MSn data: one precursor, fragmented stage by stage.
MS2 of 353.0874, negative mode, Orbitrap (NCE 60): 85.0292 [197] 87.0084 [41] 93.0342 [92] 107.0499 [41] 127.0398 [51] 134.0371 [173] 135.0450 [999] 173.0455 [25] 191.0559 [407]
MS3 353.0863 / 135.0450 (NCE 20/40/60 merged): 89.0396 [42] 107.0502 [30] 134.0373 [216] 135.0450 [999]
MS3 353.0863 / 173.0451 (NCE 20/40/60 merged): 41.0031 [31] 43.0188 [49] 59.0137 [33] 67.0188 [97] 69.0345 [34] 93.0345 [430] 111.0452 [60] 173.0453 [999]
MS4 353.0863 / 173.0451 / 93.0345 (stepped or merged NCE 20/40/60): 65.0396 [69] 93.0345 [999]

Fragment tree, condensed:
C16H17O9-, minus C8H10O7 gives C8H7O2-
C16H17O9-, minus C9H8O4 gives C7H9O5-, minus CH4O4 gives C6H5O-
adduct: [M-H]-
formula: C16H18O9
class: Organooxygen compounds / Alcohols and polyols
smiles: O=C(C=Cc1ccc(O)c(O)c1)OC1CC(O)(C(=O)O)CC(O)C1O
reported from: Malus pumila, Malus domestica and others
